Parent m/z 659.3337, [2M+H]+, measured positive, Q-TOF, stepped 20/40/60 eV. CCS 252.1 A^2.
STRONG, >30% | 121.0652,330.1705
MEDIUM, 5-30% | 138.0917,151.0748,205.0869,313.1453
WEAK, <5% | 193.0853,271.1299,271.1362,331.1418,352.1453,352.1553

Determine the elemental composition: C19H23NO4. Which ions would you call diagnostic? 121.0652 = methoxybenzyl. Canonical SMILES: COc1cccc(CNC(=O)CCc2ccc(OC)c(OC)c2)c1.
